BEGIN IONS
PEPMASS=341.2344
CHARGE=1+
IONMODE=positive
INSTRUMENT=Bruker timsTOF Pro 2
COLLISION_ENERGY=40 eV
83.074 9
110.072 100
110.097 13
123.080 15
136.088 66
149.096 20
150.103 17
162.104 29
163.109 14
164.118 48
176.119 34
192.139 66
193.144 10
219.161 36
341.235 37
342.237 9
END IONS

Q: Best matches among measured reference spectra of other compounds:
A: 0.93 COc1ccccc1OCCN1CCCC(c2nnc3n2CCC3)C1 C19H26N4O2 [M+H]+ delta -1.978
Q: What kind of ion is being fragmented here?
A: [M+H]+
Q: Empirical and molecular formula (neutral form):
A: C20H28N4O
Q: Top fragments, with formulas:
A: 192.139 C12H18NO+, 136.088 C7H10N3+, 110.072 C5H8N3+
Q: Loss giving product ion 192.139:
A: C8H11N3
Q: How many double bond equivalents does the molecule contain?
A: 9
Q: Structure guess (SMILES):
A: Cc1cccc(C)c1OCCN1CCCC(c2nnc3n2CCC3)C1
